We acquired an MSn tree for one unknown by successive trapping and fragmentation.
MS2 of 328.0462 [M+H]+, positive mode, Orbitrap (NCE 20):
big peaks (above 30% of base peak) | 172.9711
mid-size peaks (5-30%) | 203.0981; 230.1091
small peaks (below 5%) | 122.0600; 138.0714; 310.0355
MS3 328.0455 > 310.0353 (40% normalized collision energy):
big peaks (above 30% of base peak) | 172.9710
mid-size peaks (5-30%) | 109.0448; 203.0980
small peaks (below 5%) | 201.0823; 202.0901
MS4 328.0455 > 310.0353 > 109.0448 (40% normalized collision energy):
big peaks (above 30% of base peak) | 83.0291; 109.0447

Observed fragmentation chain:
C13H16BrFN3O+ -(H2O)-> C13H14BrFN3+ -(C6H8BrN3)-> C7H6F+
State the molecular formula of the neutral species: C13H15BrFN3O
Structure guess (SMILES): Cn1ncc(Br)c1CNCC(O)c1ccccc1F
